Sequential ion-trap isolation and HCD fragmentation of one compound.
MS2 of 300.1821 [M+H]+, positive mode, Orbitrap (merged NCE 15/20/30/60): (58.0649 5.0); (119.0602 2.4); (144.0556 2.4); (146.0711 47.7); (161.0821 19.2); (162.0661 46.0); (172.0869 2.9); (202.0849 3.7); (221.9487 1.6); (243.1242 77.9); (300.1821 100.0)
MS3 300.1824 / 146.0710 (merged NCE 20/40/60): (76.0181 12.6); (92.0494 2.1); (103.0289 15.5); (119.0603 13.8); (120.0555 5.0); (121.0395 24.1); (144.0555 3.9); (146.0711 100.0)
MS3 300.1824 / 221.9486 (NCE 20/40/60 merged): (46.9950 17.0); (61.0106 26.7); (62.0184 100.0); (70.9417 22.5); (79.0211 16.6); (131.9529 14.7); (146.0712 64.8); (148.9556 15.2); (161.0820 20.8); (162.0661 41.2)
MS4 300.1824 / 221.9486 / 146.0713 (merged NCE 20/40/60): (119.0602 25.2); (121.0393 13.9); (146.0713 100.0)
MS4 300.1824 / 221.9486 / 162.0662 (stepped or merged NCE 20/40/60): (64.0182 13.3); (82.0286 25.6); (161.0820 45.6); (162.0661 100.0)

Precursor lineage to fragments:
C16H22N5O+, minus C8H14N2O gives C8H8N3+
1. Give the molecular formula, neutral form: C16H21N5O
2. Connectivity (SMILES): CN1CCN(c2ccc(-c3noc(CC4CC4)n3)cn2)CC1
